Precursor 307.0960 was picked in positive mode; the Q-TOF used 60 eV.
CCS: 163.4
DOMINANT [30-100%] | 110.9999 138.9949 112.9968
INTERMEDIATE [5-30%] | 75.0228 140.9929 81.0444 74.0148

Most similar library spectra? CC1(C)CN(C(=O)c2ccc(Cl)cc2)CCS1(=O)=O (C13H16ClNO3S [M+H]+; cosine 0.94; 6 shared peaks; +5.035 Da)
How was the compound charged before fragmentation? [M+H]+
Neutral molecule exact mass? 306.0884
Candidate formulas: C14H15ClN4O2 (+1.2 ppm), C9H21ClFN2O4P (-7.9 ppm), C9H17F3N2O4S (+8.5 ppm); 66 CHNOPSFCl formulas within 10 ppm
What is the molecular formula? C14H15ClN4O2
Which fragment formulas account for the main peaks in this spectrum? 138.9949 C7H4ClO+, 110.9999 C6H4Cl+, 81.0444 C4H5N2+, 75.0228 C6H3+, 74.0148 C6H2+
What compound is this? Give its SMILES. c1cnn(CC(=O)NCCNC(=O)c2ccccc2Cl)c1
